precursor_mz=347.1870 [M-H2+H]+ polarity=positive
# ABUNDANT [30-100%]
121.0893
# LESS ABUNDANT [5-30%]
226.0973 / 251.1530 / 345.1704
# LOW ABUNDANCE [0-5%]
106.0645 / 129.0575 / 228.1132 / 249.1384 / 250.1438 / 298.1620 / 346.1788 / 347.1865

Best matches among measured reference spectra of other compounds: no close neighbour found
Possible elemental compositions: C18H33FOS2 (-0.9 ppm), C21H24N4O (+1.0 ppm), C19H29N2O2P (-3.7 ppm), C15H29ClN4O3 (+7.3 ppm), C19H34Cl2O (-9.5 ppm); 36 CHNOPSFCl formulas within 10 ppm
Composition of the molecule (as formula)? C21H24N4O
Annotated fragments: 251.1530 C17H19N2+, 226.0973 C13H12N3O+, 121.0893 C8H11N+
Functional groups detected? tertiary amine; benzene ring; pyridine
Which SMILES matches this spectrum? CCc1nnc(C2Cc3ccccc3CN2Cc2cc(C)cc(C)n2)o1
Instrument: Bruker timsTOF Pro 2
CE: 20 eV
CCS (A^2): 145.1
